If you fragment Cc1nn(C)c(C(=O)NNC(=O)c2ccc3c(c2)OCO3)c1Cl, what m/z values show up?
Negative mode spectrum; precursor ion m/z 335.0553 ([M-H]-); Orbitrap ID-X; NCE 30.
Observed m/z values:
<peaks>
41.9980:21.5 (CNO-)
96.0561:10.2
161.0350:5.0 (C8H5N2O2-)
205.0249:100.0 (C9H5N2O4-)
335.0552:13.3 (C14H12ClN4O4-)
</peaks>
